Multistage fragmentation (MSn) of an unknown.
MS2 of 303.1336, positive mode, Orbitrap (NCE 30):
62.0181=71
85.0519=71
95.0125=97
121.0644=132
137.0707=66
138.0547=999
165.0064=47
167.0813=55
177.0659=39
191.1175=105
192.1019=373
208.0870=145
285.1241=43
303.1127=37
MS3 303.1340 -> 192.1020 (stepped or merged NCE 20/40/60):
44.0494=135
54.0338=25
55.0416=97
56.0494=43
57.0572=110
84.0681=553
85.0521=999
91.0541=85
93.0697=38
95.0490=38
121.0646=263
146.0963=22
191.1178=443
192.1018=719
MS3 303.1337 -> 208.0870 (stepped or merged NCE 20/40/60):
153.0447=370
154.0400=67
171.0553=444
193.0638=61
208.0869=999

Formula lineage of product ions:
C16H19N2O4+ -(C5H5NO2)-> C11H14NO2+
1. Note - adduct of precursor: [M+H]+
2. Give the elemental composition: C16H18N2O4
3. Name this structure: N-(2-{[2-(4-methylphenoxy)acetyl]amino}ethyl)-2-furamide
4. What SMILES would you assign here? Cc1ccc(OCC(=O)NCCNC(=O)c2ccco2)cc1
